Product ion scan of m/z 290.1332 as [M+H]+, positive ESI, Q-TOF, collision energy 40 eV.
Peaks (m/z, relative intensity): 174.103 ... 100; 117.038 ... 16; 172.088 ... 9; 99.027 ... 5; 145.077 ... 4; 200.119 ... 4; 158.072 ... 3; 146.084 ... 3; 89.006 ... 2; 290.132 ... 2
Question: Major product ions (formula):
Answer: 200.119 C12H14N3+; 174.103 C10H12N3+; 172.088 C10H10N3+; 158.072 C9H8N3+; 145.077 C9H9N2+; 117.038 C5H9OS+; 99.027 C5H7S+
Question: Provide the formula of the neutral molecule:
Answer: C15H19N3OS
Question: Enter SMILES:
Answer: Cc1cccc2ncnc(N(C)C3CCS(=O)CC3)c12
Question: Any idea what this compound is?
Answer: 4-[methyl(5-methylquinazolin-4-yl)amino]-1lambda4-thian-1-one
